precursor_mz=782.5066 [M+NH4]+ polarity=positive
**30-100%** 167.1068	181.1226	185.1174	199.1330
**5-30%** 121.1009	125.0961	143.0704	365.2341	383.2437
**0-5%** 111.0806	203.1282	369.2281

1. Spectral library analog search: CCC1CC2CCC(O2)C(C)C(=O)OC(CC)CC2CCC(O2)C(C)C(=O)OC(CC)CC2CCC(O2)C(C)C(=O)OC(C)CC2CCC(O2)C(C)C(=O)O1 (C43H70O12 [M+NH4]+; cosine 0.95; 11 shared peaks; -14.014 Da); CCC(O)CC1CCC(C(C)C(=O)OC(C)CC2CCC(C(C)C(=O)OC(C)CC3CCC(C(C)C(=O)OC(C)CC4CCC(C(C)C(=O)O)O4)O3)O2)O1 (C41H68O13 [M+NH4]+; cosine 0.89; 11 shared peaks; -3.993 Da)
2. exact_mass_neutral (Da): 764.4711
3. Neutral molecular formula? C42H68O12
4. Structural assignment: C(C)C1CC2CCC(O2)C(C)C(=O)OC(C)CC2CCC(O2)C(C)C(=O)OC(CC)CC2CCC(O2)C(C)C(=O)OC(C)CC2CCC(O2)C(C)C(=O)O1
5. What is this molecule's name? Dinactin
6. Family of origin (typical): Streptomycetaceae
7. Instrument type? Orbitrap ID-X
8. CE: NCE 30%
